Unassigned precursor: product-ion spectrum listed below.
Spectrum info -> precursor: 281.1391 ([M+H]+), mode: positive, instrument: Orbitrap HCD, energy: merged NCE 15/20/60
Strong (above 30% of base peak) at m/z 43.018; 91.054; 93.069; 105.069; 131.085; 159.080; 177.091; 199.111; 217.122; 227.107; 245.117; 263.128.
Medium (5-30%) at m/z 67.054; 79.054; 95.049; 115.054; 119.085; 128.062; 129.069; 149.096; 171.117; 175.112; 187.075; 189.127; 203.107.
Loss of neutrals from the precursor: H2O (water) to 263.128; H4O2 (two waters) to 245.117
Write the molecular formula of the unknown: C15H20O5
Proposed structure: C=C1C(=O)OC2OC3(C)CCC4C(C)CCC1C24OO3
Molecule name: Artemisitene
Typical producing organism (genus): Artemisia
